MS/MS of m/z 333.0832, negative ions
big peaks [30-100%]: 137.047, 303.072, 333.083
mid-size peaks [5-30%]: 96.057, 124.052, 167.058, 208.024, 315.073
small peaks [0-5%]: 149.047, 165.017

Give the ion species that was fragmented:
[M-H]-
Formulas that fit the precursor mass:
C9H14F4N4O5 (+1.3 ppm), C15H15FN4O2S (+1.5 ppm), C11H24Cl2N2O3S (+6.0 ppm); 89 CHNOPSFCl formulas within 10 ppm
Formula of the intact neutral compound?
C15H15FN4O2S
Fragment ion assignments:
303.072 C14H12FN4OS-; 208.024 C10H7FNOS-; 137.047 C5H5N4O-; 124.052 C5H6N3O-; 96.057 C4H6N3-
Give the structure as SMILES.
c1(C(=O)NC(CO)c2n[nH]c(C)n2)sc2cccc(F)c2c1C
Which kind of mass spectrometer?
Bruker timsTOF Pro 2
Which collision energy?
20 eV
Collision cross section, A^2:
250.0
